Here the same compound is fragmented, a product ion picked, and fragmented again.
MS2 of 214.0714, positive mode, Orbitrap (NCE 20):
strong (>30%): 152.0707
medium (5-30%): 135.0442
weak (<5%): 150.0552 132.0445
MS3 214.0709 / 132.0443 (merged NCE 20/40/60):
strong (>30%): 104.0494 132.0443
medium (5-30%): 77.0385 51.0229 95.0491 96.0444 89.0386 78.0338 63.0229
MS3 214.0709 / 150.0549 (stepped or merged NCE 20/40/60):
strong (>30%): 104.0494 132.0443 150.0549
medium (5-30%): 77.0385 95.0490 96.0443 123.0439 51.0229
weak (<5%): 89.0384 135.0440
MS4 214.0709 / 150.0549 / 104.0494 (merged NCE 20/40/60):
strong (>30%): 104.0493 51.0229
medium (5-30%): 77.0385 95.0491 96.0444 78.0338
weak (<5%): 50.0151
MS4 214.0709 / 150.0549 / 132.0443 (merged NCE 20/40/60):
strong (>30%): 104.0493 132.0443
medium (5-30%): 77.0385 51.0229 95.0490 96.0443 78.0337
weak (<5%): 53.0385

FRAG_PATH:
C9H12NO5+, minus CH6O4 gives C8H6NO+
C9H12NO5+, minus CH4O3 gives C8H8NO2+, minus CH2O2 gives C7H6N+
C9H12NO5+, minus CH4O3 gives C8H8NO2+, minus H2O gives C8H6NO+
{"adduct": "[M+H]+", "formula": "C9H11NO5", "class": "Amino acids, peptides, and analogues", "name": "droxidopa", "smiles": "NC(C(=O)O)C(O)c1ccc(O)c(O)c1"}
